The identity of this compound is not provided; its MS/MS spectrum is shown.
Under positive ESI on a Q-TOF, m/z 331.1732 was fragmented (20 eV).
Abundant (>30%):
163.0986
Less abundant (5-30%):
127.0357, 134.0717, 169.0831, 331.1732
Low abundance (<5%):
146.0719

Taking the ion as [M+H]+, the neutral mass is 331.1732 - 1.0073 = 330.1659 Da.
Formula: C18H20F2N4, +1.0 ppm, RDBE 10 (one of 45 candidates at 10 ppm).
The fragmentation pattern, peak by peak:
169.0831 C10H11F2+, loss of C8H10N4
163.0986 C8H11N4+, loss of C10H10F2
146.0719 C8H8N3+, loss of C10H13F2N
134.0717 C7H8N3+, loss of C11H13F2N
127.0357 C7H5F2+, loss of C11H16N4
Fragment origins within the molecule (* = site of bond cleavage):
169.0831 *C(c1ccc(F)c(F)c1)C(C)C
163.0986 *NCCc1nnc2ccccn12
146.0719 *CCc1nnc2ccccn12
134.0717 *Cc1nnc2ccccn12
Final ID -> CC(C)C(NCCc1nnc2ccccn12)c1ccc(F)c(F)c1 | C18H20F2N4
Other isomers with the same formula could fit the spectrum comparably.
